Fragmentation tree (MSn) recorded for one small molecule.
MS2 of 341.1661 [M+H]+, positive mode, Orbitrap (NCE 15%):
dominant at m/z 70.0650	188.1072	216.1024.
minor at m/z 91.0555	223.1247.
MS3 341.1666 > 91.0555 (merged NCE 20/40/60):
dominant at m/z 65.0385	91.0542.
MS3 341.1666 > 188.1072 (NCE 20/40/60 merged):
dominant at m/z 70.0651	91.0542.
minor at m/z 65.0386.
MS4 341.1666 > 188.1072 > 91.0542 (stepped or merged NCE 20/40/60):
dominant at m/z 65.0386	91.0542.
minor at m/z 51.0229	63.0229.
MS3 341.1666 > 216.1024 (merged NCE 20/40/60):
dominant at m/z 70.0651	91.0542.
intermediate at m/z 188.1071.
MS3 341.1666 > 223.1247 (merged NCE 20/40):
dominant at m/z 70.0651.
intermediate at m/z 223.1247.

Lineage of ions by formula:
C20H22FN2O2+ -(C8H8FNO)-> C12H14NO+ -(C5H7NO)-> C7H7+
C20H22FN2O2+ -(C7H8FN)-> C13H14NO2+
C20H22FN2O2+ -(C8H6O)-> C12H16FN2O+
1. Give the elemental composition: C20H21FN2O2
2. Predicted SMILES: Cc1ccc(F)cc1NC(=O)C1CCCN1C(=O)Cc1ccccc1
